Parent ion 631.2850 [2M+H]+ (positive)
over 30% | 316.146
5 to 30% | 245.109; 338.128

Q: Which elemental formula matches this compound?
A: C17H18FN3O2
Q: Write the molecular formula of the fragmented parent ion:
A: C34H37F2N6O4+
Q: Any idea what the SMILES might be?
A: c1ccc(F)cc1C(=O)Nc1cccc(CNC(=O)NCC)c1
Q: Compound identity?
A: N-(3-{[(ethylcarbamoyl)amino]methyl}phenyl)-3-fluorobenzamide
Q: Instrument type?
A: Bruker timsTOF Pro 2
Q: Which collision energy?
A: 20 eV
Q: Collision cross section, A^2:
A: 241.8
